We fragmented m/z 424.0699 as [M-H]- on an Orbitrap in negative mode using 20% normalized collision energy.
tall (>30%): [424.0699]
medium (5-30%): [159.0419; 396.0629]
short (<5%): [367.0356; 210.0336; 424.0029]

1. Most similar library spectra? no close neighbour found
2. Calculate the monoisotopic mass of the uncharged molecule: 425.0769
3. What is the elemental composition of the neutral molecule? C17H14F3N5O3S
4. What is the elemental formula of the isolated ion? C17H13F3N5O3S-
5. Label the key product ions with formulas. 159.0419 C8H6F3-
6. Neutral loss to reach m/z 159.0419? C9H7N5O3S
7. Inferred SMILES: Cn1nnnc1-c1cccc(S(=O)(=O)NC(=O)Cc2ccc(C(F)(F)F)cc2)c1
8. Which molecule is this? N-[3-(1-methyl-1H-1,2,3,4-tetrazol-5-yl)benzenesulfonyl]-2-[4-(trifluoromethyl)phenyl]acetamide
